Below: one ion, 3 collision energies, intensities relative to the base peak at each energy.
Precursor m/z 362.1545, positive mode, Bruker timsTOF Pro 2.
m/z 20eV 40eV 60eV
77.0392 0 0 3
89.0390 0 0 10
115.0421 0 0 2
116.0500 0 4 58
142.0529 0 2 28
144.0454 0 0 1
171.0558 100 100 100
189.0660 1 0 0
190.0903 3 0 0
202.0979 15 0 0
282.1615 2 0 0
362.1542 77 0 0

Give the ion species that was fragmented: [M+H]+. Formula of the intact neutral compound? C18H23N3O3S. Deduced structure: c1cccc(-n2ccc(C(=O)N(C)C3CCCCC3S(C)(=O)=O)n2)c1.
